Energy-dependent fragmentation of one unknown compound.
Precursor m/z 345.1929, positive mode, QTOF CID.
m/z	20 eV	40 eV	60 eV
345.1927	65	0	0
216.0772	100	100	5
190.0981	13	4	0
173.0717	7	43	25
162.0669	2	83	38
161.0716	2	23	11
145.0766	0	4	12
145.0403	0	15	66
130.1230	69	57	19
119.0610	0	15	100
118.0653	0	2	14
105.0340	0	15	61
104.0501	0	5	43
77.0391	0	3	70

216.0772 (C11H10N3O2+) rules the low-energy spectrum, and 119.0610 (C7H7N2+) rules the high-energy one.
Question: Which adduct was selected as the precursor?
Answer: [M+H]+
Question: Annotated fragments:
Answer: 216.0772 C11H10N3O2+, 190.0981 C10H12N3O+, 173.0717 C10H9N2O+, 161.0716 C9H9N2O+, 145.0766 C9H9N2+, 145.0403 C8H5N2O+, 130.1230 C7H16NO+, 119.0610 C7H7N2+
Question: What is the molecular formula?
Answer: C18H24N4O3
Question: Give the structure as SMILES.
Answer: CCC1(C)CN(C(=O)NCCc2nnc(-c3ccccc3)o2)CCO1
